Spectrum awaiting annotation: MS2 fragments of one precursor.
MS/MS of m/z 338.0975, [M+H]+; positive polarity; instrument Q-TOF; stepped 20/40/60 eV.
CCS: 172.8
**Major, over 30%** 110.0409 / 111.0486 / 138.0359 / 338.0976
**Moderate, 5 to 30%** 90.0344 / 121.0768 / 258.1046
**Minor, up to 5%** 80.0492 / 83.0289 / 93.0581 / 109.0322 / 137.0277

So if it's [M+H]+, the molecule itself is 338.0975 - 1.0073 = 337.0902 Da.
Elemental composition C15H16FN3O3S (+1.7 ppm, RDBE 9), picked from 84 formulas within 10 ppm.
Assign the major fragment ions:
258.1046 C14H13FN3O+, loss of CH4O2S
138.0359 C7H5FNO+, loss of C8H12N2O2S
110.0409 C6H5FN+, loss of C9H12N2O3S
90.0344 C6H4N+, loss of C9H13FN2O3S
Fragment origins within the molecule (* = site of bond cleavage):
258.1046 *Nc1cc(C(=O)N(C)Cc2ccncc2)ccc1F
138.0359 *Nc1cc(C(*)=O)ccc1F
110.0409 *Nc1cc(*)ccc1F
90.0344 *Cc1ccncc1
Record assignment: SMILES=c1cnccc1CN(C)C(=O)c1ccc(F)c(NS(C)(=O)=O)c1; formula=C15H16FN3O3S
